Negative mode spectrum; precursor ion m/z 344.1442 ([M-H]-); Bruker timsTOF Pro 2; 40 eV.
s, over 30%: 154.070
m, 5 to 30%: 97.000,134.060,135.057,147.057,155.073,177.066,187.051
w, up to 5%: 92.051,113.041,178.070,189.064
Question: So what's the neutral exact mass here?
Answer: 345.1511
Question: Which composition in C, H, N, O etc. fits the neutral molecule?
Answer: C18H23N3O2S
Question: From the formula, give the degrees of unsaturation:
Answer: 9
Question: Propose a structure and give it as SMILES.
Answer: CC(=O)Nc1cccc(C(=O)NCCc2nc(C(C)(C)C)cs2)c1
Question: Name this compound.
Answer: N-[2-(4-tert-butyl-1,3-thiazol-2-yl)ethyl]-3-acetamidobenzamide
